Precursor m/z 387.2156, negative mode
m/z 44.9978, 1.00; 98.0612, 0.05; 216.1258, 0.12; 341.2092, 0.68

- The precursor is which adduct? [M+HCOO]-
- Mass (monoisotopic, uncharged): 342.2168
- Predicted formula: C18H26N6O
- Annotate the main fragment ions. 341.2092 C18H25N6O-; 216.1258 C11H14N5-; 98.0612 C5H8NO-
- Neutral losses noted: CH2O2 (formic acid from the adduct) to 341.2092
- Record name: 1-CYCLOBUTANECARBONYL-4-{3-METHYL-5-PROPYL-[1,2,4]TRIAZOLO[4,3-A]PYRIMIDIN-7-YL}PIPERAZINE
- What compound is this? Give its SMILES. CCCc1cc(N2CCN(C(=O)C3CCC3)CC2)nc2nnc(C)n12
- Instrument: Orbitrap ID-X, MSn scans merged into one pseudo-MS2
- Which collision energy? merged NCE 15/20/40/60
